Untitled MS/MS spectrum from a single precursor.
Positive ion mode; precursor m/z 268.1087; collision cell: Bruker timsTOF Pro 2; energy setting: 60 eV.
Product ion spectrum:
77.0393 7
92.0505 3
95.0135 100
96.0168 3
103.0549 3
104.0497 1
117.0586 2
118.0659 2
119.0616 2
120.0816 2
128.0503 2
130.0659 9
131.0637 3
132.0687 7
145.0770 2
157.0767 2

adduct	[M+H]+
formula	C15H13N3O2
smiles	N(C(=O)c1ccoc1)c1c(C)cnn1-c1ccccc1
